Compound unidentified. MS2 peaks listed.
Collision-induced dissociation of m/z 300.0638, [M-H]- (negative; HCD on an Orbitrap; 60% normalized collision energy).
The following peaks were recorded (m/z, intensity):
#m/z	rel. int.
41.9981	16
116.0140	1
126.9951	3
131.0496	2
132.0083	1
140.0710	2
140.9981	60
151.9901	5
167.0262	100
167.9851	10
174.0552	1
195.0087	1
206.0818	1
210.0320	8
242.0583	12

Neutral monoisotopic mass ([M-H]-): 300.0638 + 1.0073 = 301.0711 Da
formula_candidates=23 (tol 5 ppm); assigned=C13H16ClNO5; error=-2.1 ppm; rdbe=6
Fragment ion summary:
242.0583 C11H13ClNO3-, loss of C2H2O2
210.0320 C10H9ClNO2-, loss of C3H6O3
167.9851 C7H3ClNO2-, loss of C6H12O3
151.9901 C7H3ClNO-, loss of C6H12O4
126.9951 C6H4ClO-, loss of C7H11NO4
41.9981 CNO-, loss of C12H15ClO4; cyanate
Final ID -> COC(C)(C)C(=O)Nc1ccc(OCC(=O)O)c(Cl)c1 | C13H16ClNO5
